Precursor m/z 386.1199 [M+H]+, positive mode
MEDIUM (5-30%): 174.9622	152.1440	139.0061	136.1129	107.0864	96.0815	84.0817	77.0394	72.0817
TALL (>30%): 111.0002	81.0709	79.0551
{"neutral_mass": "385.1115", "formula": "C18H24ClNO4S", "smiles": "CC1(C)CN(C(=O)CS(=O)(=O)c2ccc(Cl)cc2)CC2(CCCC2)O1", "name": "2-(4-chlorobenzenesulfonyl)-1-{7,7-dimethyl-6-oxa-9-azaspiro[4.5]decan-9-yl}ethan-1-one", "instrument": "Bruker timsTOF Pro 2", "collision_energy": "60 eV", "ccs": "188.1"}
